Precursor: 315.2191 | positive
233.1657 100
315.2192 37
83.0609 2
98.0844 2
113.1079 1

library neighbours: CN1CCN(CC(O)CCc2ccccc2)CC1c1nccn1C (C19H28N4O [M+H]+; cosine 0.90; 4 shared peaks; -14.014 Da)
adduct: [M+H]+
neutral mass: 314.2107
formula: C18H26N4O
fragments: 233.1657 C14H21N2O+
smiles: CN1CCN(CC(O)Cc2ccccc2)CC1c1nccn1C
instrument: Bruker timsTOF Pro 2
collision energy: 20 eV
ccs: 176.5
